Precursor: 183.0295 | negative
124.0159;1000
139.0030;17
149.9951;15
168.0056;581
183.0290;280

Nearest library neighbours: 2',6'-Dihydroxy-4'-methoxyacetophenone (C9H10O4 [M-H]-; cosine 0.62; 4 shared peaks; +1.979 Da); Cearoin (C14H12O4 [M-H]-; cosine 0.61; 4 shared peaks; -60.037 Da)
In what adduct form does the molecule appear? [M-H]-
Neutral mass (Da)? 184.0372
Which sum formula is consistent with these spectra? C8H8O5
Neutral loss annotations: CH3 (a methyl radical) to 168.0056
Unsaturation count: 5
Which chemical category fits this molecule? Benzenoids / Benzene and substituted derivatives
Substructures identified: carboxylic acid, phenol, methoxy, benzene ring
Enter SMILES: c1(O)c(C(=O)O)ccc(OC)c1O
Which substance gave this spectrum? 2,3-Dihydroxy-4-methoxybenzoic acid
Which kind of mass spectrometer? Orbitrap ID-X
Energy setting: 30% (normalized)
